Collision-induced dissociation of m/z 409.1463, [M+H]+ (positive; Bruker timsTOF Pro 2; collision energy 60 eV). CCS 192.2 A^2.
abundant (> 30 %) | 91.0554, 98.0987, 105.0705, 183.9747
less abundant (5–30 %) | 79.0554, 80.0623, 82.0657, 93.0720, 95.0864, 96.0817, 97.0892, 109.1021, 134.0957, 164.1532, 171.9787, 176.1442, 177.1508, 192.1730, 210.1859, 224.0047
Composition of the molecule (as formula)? C20H29BrN2O2
Enter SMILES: CC1CCC(O)C(C2CCCCN2CC(=O)Nc2ccccc2Br)C1
